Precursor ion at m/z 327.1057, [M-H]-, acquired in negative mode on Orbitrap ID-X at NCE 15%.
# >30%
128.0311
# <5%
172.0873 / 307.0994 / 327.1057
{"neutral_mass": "328.1136", "precursor_ion": "C17H13F2N4O-", "fragments": "128.0311 C6H4F2N-", "formula": "C17H14F2N4O", "smiles": "c1cccc(-c2c(NC(=O)Nc3ccc(F)cc3F)cnn2C)c1"}
